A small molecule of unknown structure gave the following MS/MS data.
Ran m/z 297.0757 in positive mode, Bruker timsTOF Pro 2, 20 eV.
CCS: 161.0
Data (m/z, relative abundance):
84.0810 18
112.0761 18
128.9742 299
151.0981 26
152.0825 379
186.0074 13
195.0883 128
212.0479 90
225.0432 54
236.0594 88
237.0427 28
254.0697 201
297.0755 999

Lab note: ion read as [M+H]+, so M = 297.0757 - 1.0073 = 296.0684 Da.
10 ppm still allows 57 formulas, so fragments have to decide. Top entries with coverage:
C9H16N2O7S +2.0 ppm, 100%
C10H12N6O3S -2.5 ppm, 100%
C12H13ClN4O3 +2.7 ppm, 100%
C11H13N4O4P +3.3 ppm, 100%
C7H14Cl2N8O +5.6 ppm, 93%
Fragment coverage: C12H13ClN4O3 equals C9H16N2O7S. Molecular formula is C12H13ClN4O3 (+2.7 ppm, RDBE 8).
Taking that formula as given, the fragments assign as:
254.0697 C11H13ClN3O2+, loss of isocyanic acid (CHNO)
236.0594 C11H11ClN3O+, loss of CH3NO2
212.0479 C10H11ClNO2+, loss of C2H3N3O
195.0883 C8H11N4O2+, loss of C4H3ClO
152.0825 C7H10N3O+, loss of C5H4ClNO2
128.9742 C5H2ClO2+, loss of C7H12N4O
Cleaved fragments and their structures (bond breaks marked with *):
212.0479 *C1CCCN(C(=O)c2ccoc2Cl)C1
195.0883 *C(=O)N1CCCC(c2nnc(N)o2)C1
128.9742 *C(=O)c1ccoc1Cl
All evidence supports C12H13ClN4O3 with the connectivity Nc1nnc(C2CCCN(C(=O)c3ccoc3Cl)C2)o1.
